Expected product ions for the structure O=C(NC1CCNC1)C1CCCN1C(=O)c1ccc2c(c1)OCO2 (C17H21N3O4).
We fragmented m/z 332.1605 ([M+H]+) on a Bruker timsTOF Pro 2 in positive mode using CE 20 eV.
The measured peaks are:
(149.024, 43) = C8H5O3+, (218.082, 80) = C12H12NO3+, (246.077, 100) = C13H12NO4+, (314.150, 15) = C17H20N3O3+, (332.161, 92) = C17H22N3O4+
